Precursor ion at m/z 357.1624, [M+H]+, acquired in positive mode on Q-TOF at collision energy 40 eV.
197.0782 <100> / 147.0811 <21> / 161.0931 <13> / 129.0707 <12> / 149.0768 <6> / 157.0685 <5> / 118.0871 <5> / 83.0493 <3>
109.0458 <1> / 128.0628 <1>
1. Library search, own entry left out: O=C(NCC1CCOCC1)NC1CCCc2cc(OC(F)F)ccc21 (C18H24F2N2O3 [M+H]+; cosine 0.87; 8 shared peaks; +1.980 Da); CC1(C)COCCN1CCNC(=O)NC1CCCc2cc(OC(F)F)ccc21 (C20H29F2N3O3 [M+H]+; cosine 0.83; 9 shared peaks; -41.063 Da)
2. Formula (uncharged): C17H22F2N2O4
3. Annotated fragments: 197.0782 C11H11F2O+; 161.0931 C6H13N2O3+; 118.0871 C5H12NO2+
4. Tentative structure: C1CCc2cc(OC(F)F)ccc2C1NC(=O)NCC1(CO)COC1
5. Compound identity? 1-[6-(difluoromethoxy)-1,2,3,4-tetrahydronaphthalen-1-yl]-3-{[3-(hydroxymethyl)oxetan-3-yl]methyl}urea
